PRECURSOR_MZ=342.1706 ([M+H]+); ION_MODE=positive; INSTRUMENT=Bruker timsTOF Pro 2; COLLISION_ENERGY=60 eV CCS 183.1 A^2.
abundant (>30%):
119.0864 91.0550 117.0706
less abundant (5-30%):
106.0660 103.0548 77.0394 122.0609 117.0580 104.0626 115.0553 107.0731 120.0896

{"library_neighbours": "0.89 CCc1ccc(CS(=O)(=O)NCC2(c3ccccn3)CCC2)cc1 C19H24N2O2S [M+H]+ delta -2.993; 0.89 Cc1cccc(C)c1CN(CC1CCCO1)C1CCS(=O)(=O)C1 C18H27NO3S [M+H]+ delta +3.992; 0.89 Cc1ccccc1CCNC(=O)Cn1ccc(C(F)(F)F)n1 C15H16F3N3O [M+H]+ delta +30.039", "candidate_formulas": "C12H25ClFN5O3 (+1.0 ppm), C13H20F5N5 (-1.7 ppm), C20H23NO4 (+1.8 ppm), C15H29F2NOS2 (-7.4 ppm), C13H28NO7P (+8.7 ppm); 39 CHNOPSFCl formulas within 10 ppm", "formula": "C20H23NO4", "fragments": "119.0864 C9H11+, 117.0706 C9H9+, 106.0660 C7H8N+, 103.0548 C8H7+, 91.0550 C7H7+", "smiles": "N(C(=O)C(C)c1ccc(C)cc1)c1ccc(C)c(OC(C)C(=O)O)c1"}
